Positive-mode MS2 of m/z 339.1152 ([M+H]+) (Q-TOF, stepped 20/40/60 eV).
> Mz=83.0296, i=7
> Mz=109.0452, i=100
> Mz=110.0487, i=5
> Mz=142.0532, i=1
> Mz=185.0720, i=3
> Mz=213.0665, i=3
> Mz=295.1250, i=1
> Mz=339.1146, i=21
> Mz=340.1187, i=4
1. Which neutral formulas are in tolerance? C18H20ClFO3 (-1.7 ppm), C19H18N2O2S (-2.9 ppm), C19H15FN2O3 (+3.7 ppm); 81 CHNOPSFCl formulas within 10 ppm
2. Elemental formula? C19H15FN2O3
3. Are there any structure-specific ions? 109.0452 = fluorobenzyl
4. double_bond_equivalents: 13
5. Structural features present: ester; benzene ring; aryl fluoride
6. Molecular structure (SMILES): Cc1cc(=O)c(C(=O)OCc2ccccc2F)nn1-c1ccccc1
7. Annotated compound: (2-fluorophenyl)methyl 6-methyl-4-oxo-1-phenyl-1,4-dihydropyridazine-3-carboxylate
